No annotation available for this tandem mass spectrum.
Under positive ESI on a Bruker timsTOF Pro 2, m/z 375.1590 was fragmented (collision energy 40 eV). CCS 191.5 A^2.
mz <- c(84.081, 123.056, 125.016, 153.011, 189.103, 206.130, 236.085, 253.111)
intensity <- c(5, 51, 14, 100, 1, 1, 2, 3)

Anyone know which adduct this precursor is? [M+H]+. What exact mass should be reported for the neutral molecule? 374.1510. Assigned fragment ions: 253.111 C13H18ClN2O+; 153.011 C8H6ClO+; 125.016 C7H6Cl+; 123.056 C6H7N2O+; 84.081 C5H10N+. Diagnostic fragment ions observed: 125.016 = chlorobenzyl. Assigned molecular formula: C19H23ClN4O2. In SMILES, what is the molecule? CCc1cc(C(=O)N2CC(NC(=O)c3c(C)cccc3Cl)CC2C)[nH]n1. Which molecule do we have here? 2-chloro-N-[1-(3-ethyl-1H-pyrazole-5-carbonyl)-5-methylpyrrolidin-3-yl]-6-methylbenzamide.
